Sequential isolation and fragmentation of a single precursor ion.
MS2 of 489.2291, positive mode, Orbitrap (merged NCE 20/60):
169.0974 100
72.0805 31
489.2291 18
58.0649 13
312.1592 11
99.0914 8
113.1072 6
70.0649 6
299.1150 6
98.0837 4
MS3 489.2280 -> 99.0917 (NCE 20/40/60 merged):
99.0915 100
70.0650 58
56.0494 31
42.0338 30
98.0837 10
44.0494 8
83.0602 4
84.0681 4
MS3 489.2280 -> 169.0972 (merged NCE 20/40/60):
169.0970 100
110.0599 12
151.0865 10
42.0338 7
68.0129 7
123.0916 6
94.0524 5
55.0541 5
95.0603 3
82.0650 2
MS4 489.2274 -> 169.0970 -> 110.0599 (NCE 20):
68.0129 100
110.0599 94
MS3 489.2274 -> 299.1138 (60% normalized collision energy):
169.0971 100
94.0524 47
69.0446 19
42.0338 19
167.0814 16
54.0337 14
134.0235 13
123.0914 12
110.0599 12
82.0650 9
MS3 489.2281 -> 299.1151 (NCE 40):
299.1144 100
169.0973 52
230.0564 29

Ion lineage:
C23H33N6O4S+ -(C18H22N4O4S)-> C5H11N2+
Identify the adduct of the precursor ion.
[M+H]+
Identify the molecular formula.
C23H32N6O4S
What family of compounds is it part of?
Benzenoids > Benzene and substituted derivatives > Benzenesulfonamides
Resolved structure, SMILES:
CCCc1nc(C)c2c(=O)nc(-c3cc(S(=O)(=O)N4CCN(CC)CC4)ccc3OCC)[nH]n12
State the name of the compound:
2-[2-ethoxy-5-(4-ethylpiperazin-1-yl)sulfonylphenyl]-5-methyl-7-propyl-1H-imidazo[5,1-f][1,2,4]triazin-4-one
